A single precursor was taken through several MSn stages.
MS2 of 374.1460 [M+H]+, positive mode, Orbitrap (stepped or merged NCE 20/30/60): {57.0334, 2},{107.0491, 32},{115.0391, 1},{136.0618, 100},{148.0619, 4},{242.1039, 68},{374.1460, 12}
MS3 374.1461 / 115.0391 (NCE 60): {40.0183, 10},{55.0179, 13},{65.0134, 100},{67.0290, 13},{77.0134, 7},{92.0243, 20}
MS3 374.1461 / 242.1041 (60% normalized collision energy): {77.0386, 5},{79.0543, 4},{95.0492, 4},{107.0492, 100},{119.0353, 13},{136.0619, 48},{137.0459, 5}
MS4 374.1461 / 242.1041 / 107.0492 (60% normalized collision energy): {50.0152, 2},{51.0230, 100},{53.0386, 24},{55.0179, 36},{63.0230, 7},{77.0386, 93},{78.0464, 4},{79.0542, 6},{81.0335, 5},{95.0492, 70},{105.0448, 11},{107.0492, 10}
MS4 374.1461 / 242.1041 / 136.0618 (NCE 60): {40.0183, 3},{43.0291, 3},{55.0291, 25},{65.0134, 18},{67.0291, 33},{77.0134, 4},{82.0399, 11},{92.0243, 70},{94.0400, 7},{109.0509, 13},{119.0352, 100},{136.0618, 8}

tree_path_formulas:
C17H20N5O5+, minus C12H13N5O2 gives C5H7O3+
C17H20N5O5+, minus C5H8O4 gives C12H12N5O+, minus C5H5N5 gives C7H7O+
C17H20N5O5+, minus C5H8O4 gives C12H12N5O+, minus C7H6O gives C5H6N5+
1. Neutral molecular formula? C17H19N5O5
2. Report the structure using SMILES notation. N(Cc1ccc(O)cc1)c1ncnc2c1ncn2C1OC(CO)C(O)C1O
3. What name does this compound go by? N6-(4-Hydroxybenzyl)-adenosine
4. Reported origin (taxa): Solanum lycopersicum, Gastrodia elata
